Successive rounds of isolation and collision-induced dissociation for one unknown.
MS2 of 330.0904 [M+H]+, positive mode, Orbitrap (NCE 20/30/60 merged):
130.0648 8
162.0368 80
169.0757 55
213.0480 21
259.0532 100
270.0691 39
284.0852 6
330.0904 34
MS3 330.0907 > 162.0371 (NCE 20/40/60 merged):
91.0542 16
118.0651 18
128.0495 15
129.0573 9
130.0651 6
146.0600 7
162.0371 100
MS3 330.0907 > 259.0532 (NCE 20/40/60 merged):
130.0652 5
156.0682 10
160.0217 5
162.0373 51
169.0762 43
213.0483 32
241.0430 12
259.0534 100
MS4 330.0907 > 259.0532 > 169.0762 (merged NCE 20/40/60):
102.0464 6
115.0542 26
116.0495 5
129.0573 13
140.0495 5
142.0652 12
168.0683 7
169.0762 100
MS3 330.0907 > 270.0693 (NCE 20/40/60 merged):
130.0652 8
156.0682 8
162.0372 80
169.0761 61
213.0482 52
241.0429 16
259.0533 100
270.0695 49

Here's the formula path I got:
C16H16N3O3S+ -(C2H4O2)-> C14H12N3OS+
1. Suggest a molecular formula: C16H15N3O3S
2. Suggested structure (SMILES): COC(=O)CNC(=O)c1csc(-c2cc3ccccc3n2C)n1
